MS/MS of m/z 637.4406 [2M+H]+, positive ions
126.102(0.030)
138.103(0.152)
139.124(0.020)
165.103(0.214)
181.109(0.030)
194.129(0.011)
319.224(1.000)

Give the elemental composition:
C16H26N6O
Give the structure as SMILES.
CC(C)c1nnc(CNC(=O)c2cc(C(C)(C)C)nn2C)n1C
Instrument:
Bruker timsTOF Pro 2
Collision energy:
60 eV
Collision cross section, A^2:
256.0
